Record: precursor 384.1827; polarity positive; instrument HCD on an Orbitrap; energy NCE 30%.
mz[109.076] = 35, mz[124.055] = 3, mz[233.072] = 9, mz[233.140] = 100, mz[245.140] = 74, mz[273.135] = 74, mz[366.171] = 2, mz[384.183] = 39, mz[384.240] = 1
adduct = [M+H]+
neutral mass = 383.1758
formula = C20H22FN5O2
groups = amide, benzene ring, pyrazole, pyrimidine, aryl fluoride
smiles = CCCc1cc(=O)n(CC(=O)Nc2cccc(F)c2)c(-n2nc(C)cc2C)n1
